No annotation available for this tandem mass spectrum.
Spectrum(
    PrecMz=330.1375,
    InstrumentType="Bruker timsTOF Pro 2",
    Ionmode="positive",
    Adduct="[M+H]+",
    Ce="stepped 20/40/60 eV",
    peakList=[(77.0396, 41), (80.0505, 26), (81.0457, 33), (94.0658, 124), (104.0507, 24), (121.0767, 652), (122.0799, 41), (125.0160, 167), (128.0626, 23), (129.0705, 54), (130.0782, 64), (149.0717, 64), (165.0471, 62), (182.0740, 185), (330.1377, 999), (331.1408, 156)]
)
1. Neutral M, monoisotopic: 329.1295
2. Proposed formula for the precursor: C18H21ClN3O+
3. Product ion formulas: 182.0740 C10H13ClN+; 165.0471 C10H10Cl+; 149.0717 C8H9N2O+; 130.0782 C10H10+; 129.0705 C10H9+; 125.0160 C7H6Cl+; 121.0767 C7H9N2+; 94.0658 C6H8N+
4. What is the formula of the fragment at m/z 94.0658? C6H8N+
5. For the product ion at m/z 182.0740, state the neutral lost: C8H8N2O
6. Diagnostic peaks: 125.0160 = chlorobenzyl, 77.0396 = phenyl
7. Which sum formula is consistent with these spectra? C18H20ClN3O
8. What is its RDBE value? 10
9. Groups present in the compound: amide; benzene ring; pyrazole; aryl chloride
10. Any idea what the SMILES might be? O=C(C1CCc2[nH]ncc2C1)N1CC(Cc2ccccc2Cl)C1
